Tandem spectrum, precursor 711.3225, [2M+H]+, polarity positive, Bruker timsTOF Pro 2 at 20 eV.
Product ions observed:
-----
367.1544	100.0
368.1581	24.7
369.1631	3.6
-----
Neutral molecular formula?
C16H25N3O4S
